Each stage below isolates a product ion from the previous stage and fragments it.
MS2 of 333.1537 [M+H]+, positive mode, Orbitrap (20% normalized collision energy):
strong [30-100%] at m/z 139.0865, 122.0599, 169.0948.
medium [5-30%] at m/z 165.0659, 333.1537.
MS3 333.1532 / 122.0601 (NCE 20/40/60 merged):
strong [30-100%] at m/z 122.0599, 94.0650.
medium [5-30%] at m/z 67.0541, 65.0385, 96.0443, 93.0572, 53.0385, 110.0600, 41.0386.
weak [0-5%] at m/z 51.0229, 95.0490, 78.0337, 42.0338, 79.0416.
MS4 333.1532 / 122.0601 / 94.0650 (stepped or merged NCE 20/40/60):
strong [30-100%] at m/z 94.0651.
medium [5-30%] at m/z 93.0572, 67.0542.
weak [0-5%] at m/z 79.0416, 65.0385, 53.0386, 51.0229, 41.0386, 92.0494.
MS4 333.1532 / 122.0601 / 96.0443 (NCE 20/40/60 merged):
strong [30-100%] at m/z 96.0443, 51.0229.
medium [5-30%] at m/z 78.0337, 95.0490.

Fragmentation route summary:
C14H20F3N4O2+, minus C7H12F3N3O gives C7H8NO+, minus CO gives C6H8N+
C14H20F3N4O2+, minus C7H12F3N3O gives C7H8NO+, minus C2H2 gives C5H6NO+
Question: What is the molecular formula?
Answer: C14H19F3N4O2
Question: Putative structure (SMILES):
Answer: Cc1c[nH]c(=O)c(CNC(=O)NC2CCN(CC(F)(F)F)C2)c1
